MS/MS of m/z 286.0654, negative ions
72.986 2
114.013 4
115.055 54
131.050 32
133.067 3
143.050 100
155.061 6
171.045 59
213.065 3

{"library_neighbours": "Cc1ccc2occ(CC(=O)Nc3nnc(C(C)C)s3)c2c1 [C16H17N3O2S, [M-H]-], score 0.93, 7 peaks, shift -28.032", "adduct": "[M-H]-", "neutral_mass": "287.0728", "formula": "C14H13N3O2S", "smiles": "Cc1ccc2occ(CC(=O)Nc3nnc(C)s3)c2c1", "instrument": "Bruker timsTOF Pro 2", "collision_energy": "60 eV", "ccs": "169.9"}
